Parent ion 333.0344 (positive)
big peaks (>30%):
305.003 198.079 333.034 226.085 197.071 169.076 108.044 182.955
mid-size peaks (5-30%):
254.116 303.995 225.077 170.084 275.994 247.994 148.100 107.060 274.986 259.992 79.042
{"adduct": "[M+H]+", "formula": "C14H13BrN4O", "precursor_ion": "C14H14BrN4O+", "fragments": "305.003 C12H10BrN4O+, 303.995 C12H9BrN4O+, 254.116 C14H14N4O+, 226.085 C12H10N4O+, 225.077 C12H9N4O+", "instrument": "Orbitrap ID-X", "collision_energy": "45% (normalized)"}
